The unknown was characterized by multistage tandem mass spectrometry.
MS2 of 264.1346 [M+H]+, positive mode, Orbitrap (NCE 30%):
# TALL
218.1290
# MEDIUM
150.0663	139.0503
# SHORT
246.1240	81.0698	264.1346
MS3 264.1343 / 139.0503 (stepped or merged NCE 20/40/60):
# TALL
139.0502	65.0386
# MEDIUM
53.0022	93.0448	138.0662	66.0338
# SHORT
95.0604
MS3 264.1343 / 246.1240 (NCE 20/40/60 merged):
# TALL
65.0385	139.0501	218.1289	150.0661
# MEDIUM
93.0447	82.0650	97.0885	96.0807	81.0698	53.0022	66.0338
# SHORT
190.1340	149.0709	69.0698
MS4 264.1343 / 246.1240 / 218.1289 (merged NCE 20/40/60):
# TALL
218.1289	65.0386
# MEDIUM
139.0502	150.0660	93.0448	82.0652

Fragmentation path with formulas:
C13H18N3O3+, minus H2O gives C13H16N3O2+, minus CO gives C12H16N3O+
Question: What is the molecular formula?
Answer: C13H17N3O3
Question: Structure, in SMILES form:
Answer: Cc1ccc(C(=O)N2CCCC(C)(C(=O)O)C2)nn1
